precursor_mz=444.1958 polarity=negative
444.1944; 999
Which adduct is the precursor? [M-H]-
Which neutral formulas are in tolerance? C13H29F2N9O4S (-0.1 ppm), C23H31N3O4S (-1.0 ppm), C16H28F5N7S (-3.7 ppm); 72 CHNOPSFCl formulas within 5 ppm
Determine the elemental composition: C23H31N3O4S
Assigned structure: CC(C)C(=O)Nc1ccc(S(=O)(=O)NCCCN2CCOC(c3ccccc3)C2)cc1
Instrument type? Orbitrap ID-X
Energy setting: 20% (normalized)
